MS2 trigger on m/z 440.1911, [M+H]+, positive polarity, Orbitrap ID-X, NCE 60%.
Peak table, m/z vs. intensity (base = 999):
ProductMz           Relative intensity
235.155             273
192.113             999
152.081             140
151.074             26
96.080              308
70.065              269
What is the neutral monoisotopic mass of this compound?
439.1831
Precursor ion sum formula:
C20H25F3N5O3+
Can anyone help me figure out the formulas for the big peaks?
235.155 C12H19N4O+, 192.113 C10H14N3O+, 96.080 C6H10N+
Assign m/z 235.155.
C12H19N4O+
Proposed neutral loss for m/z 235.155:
C8H6F3NO2
Molecular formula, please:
C20H24F3N5O3
Index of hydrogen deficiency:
10
Moieties:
amide; tertiary amine; benzene ring; piperidine; trifluoromethyl
In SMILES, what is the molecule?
N1(CC(=O)Nc2ccc(OC(F)(F)F)cc2)CCC(c2nn(C)c(=O)n2C2CC2)CC1
